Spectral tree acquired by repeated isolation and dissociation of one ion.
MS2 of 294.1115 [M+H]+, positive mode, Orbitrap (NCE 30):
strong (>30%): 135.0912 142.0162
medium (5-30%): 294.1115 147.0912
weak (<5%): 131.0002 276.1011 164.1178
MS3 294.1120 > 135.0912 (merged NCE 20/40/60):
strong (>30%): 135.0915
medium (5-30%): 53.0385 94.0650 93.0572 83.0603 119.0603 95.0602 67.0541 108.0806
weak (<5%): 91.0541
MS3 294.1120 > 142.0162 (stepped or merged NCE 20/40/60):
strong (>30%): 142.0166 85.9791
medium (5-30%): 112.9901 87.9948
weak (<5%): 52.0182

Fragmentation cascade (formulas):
C13H17ClN5O+ -(C5H6ClN3O)-> C8H11N2+
C13H17ClN5O+ -(C8H12N2O)-> C5H5ClN3+
Formula: C13H16ClN5O
Smiles: Cn1nccc1C1(O)CCN(c2ncncc2Cl)CC1
